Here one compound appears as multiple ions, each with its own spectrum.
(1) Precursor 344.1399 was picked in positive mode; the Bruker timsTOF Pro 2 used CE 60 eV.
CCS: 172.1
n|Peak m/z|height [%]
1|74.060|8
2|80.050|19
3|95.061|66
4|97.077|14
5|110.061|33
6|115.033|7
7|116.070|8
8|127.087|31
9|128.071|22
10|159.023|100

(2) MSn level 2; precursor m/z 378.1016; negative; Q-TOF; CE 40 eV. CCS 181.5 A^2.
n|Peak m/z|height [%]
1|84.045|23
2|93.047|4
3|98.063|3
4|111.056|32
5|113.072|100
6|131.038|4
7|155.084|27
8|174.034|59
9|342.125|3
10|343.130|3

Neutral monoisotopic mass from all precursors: 343.1326 from 344.1399 as [M+H]+, 343.1322 from 378.1016 as [M+Cl]-.
Q: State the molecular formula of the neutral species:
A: C13H21N5O4S
Q: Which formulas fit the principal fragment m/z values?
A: from the [M+H]+ precursor, 127.087 C6H11N2O+; 110.061 C6H8NO+; 97.077 C5H9N2+; 95.061 C5H7N2+; 80.050 C5H6N+
Q: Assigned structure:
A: CC(=O)N1CC(NC(=O)CCNS(=O)(=O)c2cn(C)c(C)n2)C1
Q: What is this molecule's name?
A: N-(1-acetylazetidin-3-yl)-3-(1,2-dimethyl-1H-imidazole-4-sulfonamido)propanamide
